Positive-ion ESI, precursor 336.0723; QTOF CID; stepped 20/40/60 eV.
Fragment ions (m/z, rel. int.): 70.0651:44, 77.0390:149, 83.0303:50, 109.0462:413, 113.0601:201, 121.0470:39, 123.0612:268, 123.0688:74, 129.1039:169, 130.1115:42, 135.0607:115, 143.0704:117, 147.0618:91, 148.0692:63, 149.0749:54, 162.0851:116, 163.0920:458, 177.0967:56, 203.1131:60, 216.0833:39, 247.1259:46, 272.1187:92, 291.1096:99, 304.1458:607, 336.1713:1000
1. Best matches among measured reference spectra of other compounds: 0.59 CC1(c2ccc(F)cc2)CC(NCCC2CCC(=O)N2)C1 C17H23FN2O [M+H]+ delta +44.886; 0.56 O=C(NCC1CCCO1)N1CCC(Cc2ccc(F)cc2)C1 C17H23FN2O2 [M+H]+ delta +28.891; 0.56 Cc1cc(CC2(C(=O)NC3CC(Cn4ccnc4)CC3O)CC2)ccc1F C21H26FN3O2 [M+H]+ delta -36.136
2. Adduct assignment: [M+H]+
3. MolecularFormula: C13H15F2NO5S
4. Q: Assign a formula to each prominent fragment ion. 143.0704 C7H11O3+, 113.0601 C6H9O2+, 77.0390 C6H5+
5. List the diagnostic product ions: 77.0390 = phenyl
6. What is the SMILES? O=C(O)CC1(NS(=O)(=O)c2cc(F)ccc2F)CCOCC1
